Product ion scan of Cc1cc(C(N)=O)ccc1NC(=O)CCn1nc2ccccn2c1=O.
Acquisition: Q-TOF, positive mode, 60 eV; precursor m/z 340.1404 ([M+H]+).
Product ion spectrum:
mass, Abundance, Annotation
148.052, 0.097, C7H6N3O+
144.081, 0.038, C10H10N+
136.051, 1.000, C6H6N3O+
134.062, 0.060, C8H8NO+
120.082, 0.024, C8H10N+
117.035, 0.035, C8H5O+
108.082, 0.043, C7H10N+
108.057, 0.032, C5H6N3+
106.065, 0.039, C7H8N+
94.054, 0.046, 
93.058, 0.032, C6H7N+
93.045, 0.195, 
92.038, 0.025, 
91.056, 0.032, C7H7+
78.035, 0.049, 
CCS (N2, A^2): 187.1
